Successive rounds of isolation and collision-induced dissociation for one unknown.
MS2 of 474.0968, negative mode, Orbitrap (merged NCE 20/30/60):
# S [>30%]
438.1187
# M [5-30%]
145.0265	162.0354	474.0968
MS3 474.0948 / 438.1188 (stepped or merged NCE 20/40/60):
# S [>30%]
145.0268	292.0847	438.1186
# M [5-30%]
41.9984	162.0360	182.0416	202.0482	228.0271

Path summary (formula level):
C21H21Cl2F3N3O2-, minus ClH gives C21H20ClF3N3O2-
{"adduct": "[M+Cl]-", "formula": "C21H21ClF3N3O2", "name": "CCR2 antagonist 4", "smiles": "c1cc(Cl)ccc1CN1CCC(NC(=O)CNC(=O)c2cccc(C(F)(F)F)c2)C1"}
